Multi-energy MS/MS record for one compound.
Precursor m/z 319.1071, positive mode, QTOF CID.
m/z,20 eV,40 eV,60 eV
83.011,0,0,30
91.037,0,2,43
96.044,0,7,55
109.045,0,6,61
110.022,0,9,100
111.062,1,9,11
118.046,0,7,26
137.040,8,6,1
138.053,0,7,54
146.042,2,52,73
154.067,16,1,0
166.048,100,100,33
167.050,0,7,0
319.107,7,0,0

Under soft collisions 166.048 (C6H7F3NO+) leads; under hard collisions 110.022 (C3H3F3N+) leads.
1. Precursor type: [M+H]+
2. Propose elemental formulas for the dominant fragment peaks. 166.048 C6H7F3NO+; 146.042 C6H6F2NO+; 138.053 C5H7F3N+; 118.046 C5H6F2N+; 110.022 C3H3F3N+; 109.045 C7H6F+; 96.044 C5H6NO+; 83.011 C2H2F3+
3. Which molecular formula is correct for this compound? C14H14F4N2O2
4. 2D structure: C(N1CC(NC(=O)c2cc(F)ccc2C)CC1=O)C(F)(F)F
